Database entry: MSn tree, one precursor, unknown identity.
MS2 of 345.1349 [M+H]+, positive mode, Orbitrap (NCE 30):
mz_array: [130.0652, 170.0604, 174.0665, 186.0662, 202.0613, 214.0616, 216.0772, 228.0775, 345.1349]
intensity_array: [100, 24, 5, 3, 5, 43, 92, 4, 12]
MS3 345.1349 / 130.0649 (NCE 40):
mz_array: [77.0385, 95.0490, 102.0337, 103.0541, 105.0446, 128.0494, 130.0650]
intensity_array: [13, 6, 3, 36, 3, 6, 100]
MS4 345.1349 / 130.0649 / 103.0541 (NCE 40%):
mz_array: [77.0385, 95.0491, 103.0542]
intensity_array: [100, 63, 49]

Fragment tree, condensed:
C20H17N4O2+, minus C11H9N3O2 gives C9H8N+, minus CHN gives C8H7+
{"formula": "C20H16N4O2", "class": "Diazanaphthalenes / Benzodiazines", "smiles": "O=C1NCc2nc3ccccc3c(=O)n2C1Cc1c[nH]c2ccccc12", "name": "Glyantrypine"}
